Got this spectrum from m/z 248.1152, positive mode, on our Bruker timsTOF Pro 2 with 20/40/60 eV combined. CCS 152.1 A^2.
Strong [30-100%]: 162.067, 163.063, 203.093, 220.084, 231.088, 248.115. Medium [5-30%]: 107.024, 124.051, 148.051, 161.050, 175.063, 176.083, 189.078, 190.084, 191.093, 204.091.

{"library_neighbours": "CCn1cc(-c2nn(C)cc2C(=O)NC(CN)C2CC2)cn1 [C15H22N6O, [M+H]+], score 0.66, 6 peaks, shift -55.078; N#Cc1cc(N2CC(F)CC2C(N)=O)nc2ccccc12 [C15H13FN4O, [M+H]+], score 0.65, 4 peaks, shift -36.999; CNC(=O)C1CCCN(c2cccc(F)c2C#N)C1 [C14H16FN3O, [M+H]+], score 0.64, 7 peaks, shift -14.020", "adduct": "[M+H]+", "candidate_formulas": "C8H14FN5O3 (-0.6 ppm), C11H13N5O2 (+4.0 ppm), C6H14ClN9 (+7.5 ppm), C8H17N5O2S (-9.6 ppm); 11 CHNOPSFCl formulas within 10 ppm", "formula": "C11H13N5O2", "precursor_ion": "C11H14N5O2+", "neutral_losses": "H3N (ammonia) to 231.088; C2H4 (ethylene) to 220.084; CH3NO (formamide (or NH3 + CO)) to 203.093", "groups": "amide, pyrimidine", "name": "2-[cyclopropyl({3-methyl-[1,2]oxazolo[5,4-d]pyrimidin-4-yl})amino]acetamide", "smiles": "Cc1noc2ncnc(N(CC(N)=O)C3CC3)c12"}
